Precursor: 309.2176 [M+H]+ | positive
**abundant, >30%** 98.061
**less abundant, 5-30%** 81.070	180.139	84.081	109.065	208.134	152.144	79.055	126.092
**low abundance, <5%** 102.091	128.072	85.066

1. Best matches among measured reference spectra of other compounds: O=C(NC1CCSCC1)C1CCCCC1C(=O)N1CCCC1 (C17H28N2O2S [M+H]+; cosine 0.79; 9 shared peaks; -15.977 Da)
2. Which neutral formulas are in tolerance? C17H28N2O3 (+1.1 ppm), C12H29ClN6O (+3.8 ppm), C15H33O4P (-4.3 ppm), C16H33ClO3 (-4.9 ppm), C17H31ClF2 (+6.8 ppm); 15 CHNOPSFCl formulas within 10 ppm
3. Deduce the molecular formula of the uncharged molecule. C17H28N2O3
4. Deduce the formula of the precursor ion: C17H29N2O3+
5. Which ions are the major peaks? 208.134 C12H18NO2+; 180.139 C11H18NO+; 152.144 C10H18N+; 109.065 C7H9O+; 98.061 C5H8NO+; 84.081 C5H10N+; 81.070 C6H9+; 79.055 C6H7+
6. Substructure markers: 84.081 = tetrahydropyridinium (piperidine type)
7. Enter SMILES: O=C(C1CCCCC1C(=O)N1CCCC(O)C1)N1CCCC1
8. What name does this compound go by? 1-[2-(pyrrolidine-1-carbonyl)cyclohexanecarbonyl]piperidin-3-ol
9. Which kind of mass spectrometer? Bruker timsTOF Pro 2
10. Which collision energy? 60 eV
11. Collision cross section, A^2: 173.7
